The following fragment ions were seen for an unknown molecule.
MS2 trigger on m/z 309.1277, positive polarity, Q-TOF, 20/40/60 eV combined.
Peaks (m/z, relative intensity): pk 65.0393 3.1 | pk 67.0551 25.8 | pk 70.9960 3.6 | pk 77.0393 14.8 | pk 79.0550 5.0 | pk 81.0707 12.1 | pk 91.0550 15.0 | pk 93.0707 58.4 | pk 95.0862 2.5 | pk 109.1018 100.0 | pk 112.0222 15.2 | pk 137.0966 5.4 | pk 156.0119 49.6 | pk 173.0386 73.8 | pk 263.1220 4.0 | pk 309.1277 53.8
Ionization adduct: [M+H]+
MolecularFormula: C15H20N2O3S
Give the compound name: 2-{2-[({4-methylbicyclo[4.1.0]heptan-3-yl}formamido)methyl]-1,3-thiazol-4-yl}acetic acid
Propose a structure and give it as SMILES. CC1CC2CC2CC1C(=O)NCc1nc(CC(=O)O)cs1
